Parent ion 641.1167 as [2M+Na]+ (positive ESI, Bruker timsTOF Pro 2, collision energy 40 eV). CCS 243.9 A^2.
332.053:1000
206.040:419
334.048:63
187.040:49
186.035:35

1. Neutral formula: C15H13F2NO2S
2. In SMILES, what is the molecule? O=C(NCCS(=O)c1ccccc1)c1cccc(F)c1F
3. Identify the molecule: N-[2-(benzenesulfinyl)ethyl]-2,3-difluorobenzamide
